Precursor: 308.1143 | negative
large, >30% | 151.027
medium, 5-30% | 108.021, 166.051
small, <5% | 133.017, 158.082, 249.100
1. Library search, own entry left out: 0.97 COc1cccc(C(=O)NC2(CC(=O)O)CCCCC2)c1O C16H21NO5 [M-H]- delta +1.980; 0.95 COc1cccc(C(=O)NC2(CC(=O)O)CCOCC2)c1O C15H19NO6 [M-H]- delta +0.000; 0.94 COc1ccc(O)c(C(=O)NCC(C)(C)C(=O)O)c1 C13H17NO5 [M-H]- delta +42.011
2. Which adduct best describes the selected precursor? [M-H]-
3. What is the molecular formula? C15H19NO6
4. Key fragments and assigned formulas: 166.051 C8H8NO3-, 151.027 C7H5NO3-, 108.021 C6H4O2-
5. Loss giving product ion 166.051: C7H10O3
6. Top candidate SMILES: O=C(O)C1(CNC(=O)c2cc(OC)ccc2O)CCOCC1
7. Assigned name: 4-{[(2-hydroxy-5-methoxyphenyl)formamido]methyl}oxane-4-carboxylic acid
8. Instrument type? Bruker timsTOF Pro 2
9. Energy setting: 40 eV
10. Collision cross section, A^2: 171.2
